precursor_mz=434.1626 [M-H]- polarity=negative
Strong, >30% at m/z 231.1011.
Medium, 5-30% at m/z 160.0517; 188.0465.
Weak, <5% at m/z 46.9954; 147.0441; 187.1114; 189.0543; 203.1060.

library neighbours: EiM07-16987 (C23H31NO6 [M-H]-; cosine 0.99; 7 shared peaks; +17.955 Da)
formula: C22H29NO6S
fragments: 231.1011 C14H15O3-, 189.0543 C11H9O3-, 188.0465 C11H8O3-, 160.0517 C10H8O2-
class: Carboxylic acids and derivatives
smiles: CCCCc1cc(=O)oc2c(C)c(OC(C)C(=O)NC(CCSC)C(=O)O)ccc12
name: EiM07-16990
instrument: Orbitrap ID-X
collision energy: NCE 60
